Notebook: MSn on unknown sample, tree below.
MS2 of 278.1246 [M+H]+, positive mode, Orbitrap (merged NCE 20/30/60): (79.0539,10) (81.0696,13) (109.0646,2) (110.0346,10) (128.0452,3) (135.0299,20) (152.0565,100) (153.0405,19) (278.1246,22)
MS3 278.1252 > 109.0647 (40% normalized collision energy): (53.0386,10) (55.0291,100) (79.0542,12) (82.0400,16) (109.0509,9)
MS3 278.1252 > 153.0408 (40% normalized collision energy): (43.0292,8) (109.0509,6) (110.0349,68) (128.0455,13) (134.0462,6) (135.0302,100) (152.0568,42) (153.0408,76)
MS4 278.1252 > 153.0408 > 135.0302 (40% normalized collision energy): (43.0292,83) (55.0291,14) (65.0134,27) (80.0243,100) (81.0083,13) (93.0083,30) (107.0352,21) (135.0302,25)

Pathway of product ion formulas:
C12H16N5O3+ -(C5H7N5O2)-> C7H9O+
formula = C12H15N5O3
class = Nucleoside and nucleotide analogues
smiles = C=C1C(CO)C(O)CC1n1cnc2c(=O)nc(N)[nH]c21
name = Entecavir
